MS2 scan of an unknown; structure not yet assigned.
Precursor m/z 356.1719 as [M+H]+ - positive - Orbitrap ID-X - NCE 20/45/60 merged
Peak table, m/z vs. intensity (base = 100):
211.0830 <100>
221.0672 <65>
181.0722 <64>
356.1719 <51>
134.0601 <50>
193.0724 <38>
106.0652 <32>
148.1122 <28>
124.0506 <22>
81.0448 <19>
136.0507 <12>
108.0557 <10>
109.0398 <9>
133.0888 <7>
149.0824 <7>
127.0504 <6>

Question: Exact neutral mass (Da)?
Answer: 355.1644
Question: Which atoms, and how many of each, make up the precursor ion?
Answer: C18H22N5O3+
Question: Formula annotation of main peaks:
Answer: 221.0672 C9H9N4O3+, 181.0722 C7H9N4O2+, 134.0601 C8H8NO+
Question: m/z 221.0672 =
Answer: C9H9N4O3+
Question: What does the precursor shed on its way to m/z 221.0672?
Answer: C9H13N
Question: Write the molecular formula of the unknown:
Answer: C18H21N5O3
Question: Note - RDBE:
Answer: 11
Question: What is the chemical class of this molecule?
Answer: Imidazopyrimidines / Purines and purine derivatives
Question: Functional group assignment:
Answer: amide; benzene ring; imidazole; pyrimidine
Question: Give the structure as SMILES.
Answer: CC(C)c1ccc(NC(=O)Cn2cnc3c2c(=O)n(C)c(=O)n3C)cc1
